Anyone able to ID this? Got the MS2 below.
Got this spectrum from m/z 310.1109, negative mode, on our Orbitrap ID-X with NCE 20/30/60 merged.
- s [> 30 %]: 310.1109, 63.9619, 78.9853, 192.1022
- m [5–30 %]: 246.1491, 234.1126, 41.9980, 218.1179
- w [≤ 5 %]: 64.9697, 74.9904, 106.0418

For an [M-H]- ion, the uncharged species has mass 310.1109 + 1.0073 = 311.1182 Da.
Even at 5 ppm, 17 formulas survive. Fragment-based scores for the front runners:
C9H22N5O3PS +0.3 ppm, 96%
C8H18FN7O3S +1.9 ppm, 96%
C15H21NO4S -3.1 ppm, 100%
Note: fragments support C15H21NO4S best. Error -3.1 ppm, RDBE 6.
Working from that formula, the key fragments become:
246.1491 C15H20NO2-, loss of sulfur dioxide (O2S)
218.1179 C13H16NO2-, loss of C2H4O2S
192.1022 C11H14NO2-, loss of C4H6O2S
106.0418 C7H6O-, loss of C8H14NO3S
78.9853 CH3O2S-, loss of C14H17NO2
74.9904 C2H3OS-, loss of C13H17NO3
64.9697 HO2S-, loss of C15H19NO2
63.9619 O2S-, loss of C15H20NO2
41.9980 CNO-, loss of C14H20O3S; cyanate
Suggested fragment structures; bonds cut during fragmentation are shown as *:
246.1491 *CCC(C*)NC(=O)c1ccc(OCCCC)cc1
192.1022 *NC(=O)c1ccc(OCCCC)cc1
106.0418 *COc1ccc(*)cc1
Hence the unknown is CCCCOc1ccc(C(=O)NC2CCS(=O)(=O)C2)cc1, corresponding to C15H21NO4S.
